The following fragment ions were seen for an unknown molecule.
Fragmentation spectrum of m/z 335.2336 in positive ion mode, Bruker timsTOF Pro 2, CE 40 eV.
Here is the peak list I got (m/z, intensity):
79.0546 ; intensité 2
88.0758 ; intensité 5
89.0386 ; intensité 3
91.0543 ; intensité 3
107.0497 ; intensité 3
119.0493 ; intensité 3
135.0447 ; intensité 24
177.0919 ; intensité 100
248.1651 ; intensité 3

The [M+H]+ assignment implies a neutral mass of 335.2336 - 1.0073 = 334.2263 Da.
Within 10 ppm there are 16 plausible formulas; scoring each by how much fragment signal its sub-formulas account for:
C19H30N2O3 +2.0 ppm, 96%
C13H31N6O2P +5.1 ppm, 7%
C12H27FN8O2 +6.7 ppm, 11%
C14H28F2N6O -8.8 ppm, 8%
C24H30O -10.0 ppm, 6%
Top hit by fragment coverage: C19H30N2O3 [+2.0 ppm, RDBE 6]
Fragments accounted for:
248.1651 C15H22NO2+, loss of morpholine (C4H9NO)
177.0919 C11H13O2+, loss of C8H18N2O
135.0447 C8H7O2+, loss of C11H24N2O
107.0497 C7H7O+, loss of C12H24N2O2
88.0758 C4H10NO+, loss of C15H21NO2
Parts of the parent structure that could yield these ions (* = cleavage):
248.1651 *C(C)(C)CNC(=O)c1ccc(COC(C)C)cc1
177.0919 *C(=O)c1ccc(COC(C)C)cc1
135.0447 *OCc1ccc(C(*)=O)cc1
107.0497 *OCc1ccc(*)cc1
Compound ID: N-[2-methyl-2-(morpholin-4-yl)propyl]-4-[(propan-2-yloxy)methyl]benzamide; molecular formula C19H30N2O3; SMILES CC(C)OCc1ccc(C(=O)NCC(C)(C)N2CCOCC2)cc1
